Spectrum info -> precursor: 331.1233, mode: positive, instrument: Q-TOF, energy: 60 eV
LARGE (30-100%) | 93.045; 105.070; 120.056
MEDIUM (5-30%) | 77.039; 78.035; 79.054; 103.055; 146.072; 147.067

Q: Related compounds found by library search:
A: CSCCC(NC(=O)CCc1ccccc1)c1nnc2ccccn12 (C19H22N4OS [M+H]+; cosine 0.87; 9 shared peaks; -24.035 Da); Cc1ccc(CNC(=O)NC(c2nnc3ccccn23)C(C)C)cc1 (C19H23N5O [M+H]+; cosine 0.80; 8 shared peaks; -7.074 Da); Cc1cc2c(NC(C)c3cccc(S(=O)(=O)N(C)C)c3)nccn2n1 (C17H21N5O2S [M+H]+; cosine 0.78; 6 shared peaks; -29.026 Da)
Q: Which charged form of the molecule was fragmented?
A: [M+H]+
Q: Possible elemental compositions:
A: C10H24Cl2N6S (0.0 ppm), C16H18N4O2S (+3.0 ppm), C15H23Cl2F3 (+9.5 ppm); 66 CHNOPSFCl formulas within 10 ppm
Q: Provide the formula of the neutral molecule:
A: C16H18N4O2S
Q: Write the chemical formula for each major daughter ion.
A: 147.067 C7H7N4+, 146.072 C8H8N3+, 120.056 C6H6N3+, 105.070 C8H9+, 103.055 C8H7+, 77.039 C6H5+
Q: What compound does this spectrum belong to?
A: 3,4-dimethyl-N-(1-{[1,2,4]triazolo[4,3-a]pyridin-3-yl}ethyl)benzene-1-sulfonamide
Q: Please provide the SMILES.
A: Cc1ccc(S(=O)(=O)NC(C)c2nnc3ccccn23)cc1C
